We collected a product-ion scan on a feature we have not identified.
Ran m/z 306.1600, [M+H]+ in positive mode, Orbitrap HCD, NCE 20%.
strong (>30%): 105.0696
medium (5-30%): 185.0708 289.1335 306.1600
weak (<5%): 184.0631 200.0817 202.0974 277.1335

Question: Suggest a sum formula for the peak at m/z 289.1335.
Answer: C19H17N2O+
Question: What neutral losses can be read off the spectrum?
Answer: H3N (ammonia) to 289.1335
Question: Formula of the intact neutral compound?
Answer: C19H19N3O
Question: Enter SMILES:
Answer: Cc1ccc(CNCc2cccc(Oc3ncccn3)c2)cc1
